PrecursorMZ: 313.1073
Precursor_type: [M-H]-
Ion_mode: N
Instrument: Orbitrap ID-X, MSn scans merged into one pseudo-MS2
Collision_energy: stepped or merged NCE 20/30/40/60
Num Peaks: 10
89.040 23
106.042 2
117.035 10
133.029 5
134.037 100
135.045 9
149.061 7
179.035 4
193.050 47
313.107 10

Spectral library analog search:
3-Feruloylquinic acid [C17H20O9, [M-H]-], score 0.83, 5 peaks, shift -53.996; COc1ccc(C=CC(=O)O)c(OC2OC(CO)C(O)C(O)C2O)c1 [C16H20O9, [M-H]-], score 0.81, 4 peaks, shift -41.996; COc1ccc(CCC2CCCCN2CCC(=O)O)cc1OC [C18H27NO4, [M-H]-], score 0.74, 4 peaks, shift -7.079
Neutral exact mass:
314.1154
Formula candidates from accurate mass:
C12H11FN10 (-2.0 ppm), C18H18O5 (-2.7 ppm), C9H20F2N6S2 (-4.2 ppm); 23 CHNOPSFCl formulas within 5 ppm
Which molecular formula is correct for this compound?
C18H18O5
Degrees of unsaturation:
10
Chemotaxonomic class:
Phenylpropanoids and polyketides > Cinnamic acids and derivatives
Give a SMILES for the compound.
COc1cc(C=CC(=O)OCCc2ccc(O)cc2)ccc1O
Which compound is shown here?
p-Hydroxyphenethyl trans-ferulate
